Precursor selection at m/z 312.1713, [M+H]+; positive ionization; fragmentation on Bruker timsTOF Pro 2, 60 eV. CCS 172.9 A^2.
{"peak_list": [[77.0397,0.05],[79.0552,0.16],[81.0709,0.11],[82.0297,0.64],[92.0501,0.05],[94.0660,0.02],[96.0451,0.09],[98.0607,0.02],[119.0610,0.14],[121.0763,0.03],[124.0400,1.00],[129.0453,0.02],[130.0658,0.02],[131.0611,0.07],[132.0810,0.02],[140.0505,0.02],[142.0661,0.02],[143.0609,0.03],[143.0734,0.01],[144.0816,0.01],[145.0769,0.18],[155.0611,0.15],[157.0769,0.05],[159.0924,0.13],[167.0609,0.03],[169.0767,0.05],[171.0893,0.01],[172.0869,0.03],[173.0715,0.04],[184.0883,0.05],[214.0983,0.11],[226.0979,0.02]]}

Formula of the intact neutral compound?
C18H21N3O2
Proposed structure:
Cc1oc(C)nc1C(=O)Nc1ccccc1N1CC2CCC1C2
